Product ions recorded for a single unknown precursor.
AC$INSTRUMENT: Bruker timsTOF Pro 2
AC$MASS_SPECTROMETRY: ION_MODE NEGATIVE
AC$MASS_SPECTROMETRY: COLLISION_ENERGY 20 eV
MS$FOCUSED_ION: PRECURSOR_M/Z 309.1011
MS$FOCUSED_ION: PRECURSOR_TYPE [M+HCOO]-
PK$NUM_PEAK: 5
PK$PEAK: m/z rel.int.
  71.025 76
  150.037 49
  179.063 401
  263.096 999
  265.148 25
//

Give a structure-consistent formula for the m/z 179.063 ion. C9H8FN2O-. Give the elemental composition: C12H13FN4O2. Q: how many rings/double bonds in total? 8. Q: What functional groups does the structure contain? urea, benzene ring, aryl fluoride. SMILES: Cc1noc(CNC(=O)NCc2ccc(F)cc2)n1. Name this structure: 1-[(4-fluorophenyl)methyl]-3-[(3-methyl-1,2,4-oxadiazol-5-yl)methyl]urea.
